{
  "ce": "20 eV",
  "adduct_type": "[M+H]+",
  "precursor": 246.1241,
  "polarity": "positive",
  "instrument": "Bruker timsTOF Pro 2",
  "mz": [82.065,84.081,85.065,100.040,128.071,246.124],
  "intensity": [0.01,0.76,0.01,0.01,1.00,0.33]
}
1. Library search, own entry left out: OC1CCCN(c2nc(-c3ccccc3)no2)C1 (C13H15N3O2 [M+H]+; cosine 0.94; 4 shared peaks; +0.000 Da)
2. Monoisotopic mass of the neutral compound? 245.1164
3. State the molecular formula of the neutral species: C13H15N3O2
4. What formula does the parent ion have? C13H16N3O2+
5. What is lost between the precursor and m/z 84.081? C8H6N2O2
6. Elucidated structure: OC1CCN(c2nc(-c3ccccc3)no2)CC1
